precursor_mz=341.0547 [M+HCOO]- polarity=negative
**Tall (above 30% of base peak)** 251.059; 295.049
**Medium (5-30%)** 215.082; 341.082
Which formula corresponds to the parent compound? C13H13ClN2O4
Functional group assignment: carboxylic acid, amide, benzene ring, aryl chloride
Candidate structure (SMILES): C1(C(=O)NCC(=O)Nc2ccc(Cl)c(C(=O)O)c2)CC1
MS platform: Orbitrap ID-X
Energy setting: NCE 15
